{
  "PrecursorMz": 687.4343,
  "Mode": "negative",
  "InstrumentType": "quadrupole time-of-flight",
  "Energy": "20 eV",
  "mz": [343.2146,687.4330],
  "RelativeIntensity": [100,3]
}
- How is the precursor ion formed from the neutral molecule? [2M-H]-
- Based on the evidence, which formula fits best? C19H28N4O2
